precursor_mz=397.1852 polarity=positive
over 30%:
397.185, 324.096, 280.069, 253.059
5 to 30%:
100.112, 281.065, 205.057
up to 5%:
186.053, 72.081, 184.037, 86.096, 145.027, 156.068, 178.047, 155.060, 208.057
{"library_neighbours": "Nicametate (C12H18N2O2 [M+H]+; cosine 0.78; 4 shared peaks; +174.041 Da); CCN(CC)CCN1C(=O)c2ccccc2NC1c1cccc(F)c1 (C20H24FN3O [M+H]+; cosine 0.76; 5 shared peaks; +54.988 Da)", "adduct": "[M+H]+", "neutral_mass": "396.1773", "formula": "C19H23F3N4O2", "fragments": "324.096 C15H13F3N3O2+, 280.069 C13H9F3N3O+, 253.059 C12H8F3N2O+, 205.057 C11H7F2N2+, 100.112 C6H14N+", "smiles": "CCN(CC)CCNC(=O)c1nn(-c2ccccc2C(F)(F)F)c(C)cc1=O", "name": "N-[2-(diethylamino)ethyl]-6-methyl-4-oxo-1-[2-(trifluoromethyl)phenyl]-1,4-dihydropyridazine-3-carboxamide", "instrument": "Bruker timsTOF Pro 2", "collision_energy": "20/40/60 eV combined", "ccs": "190.1"}
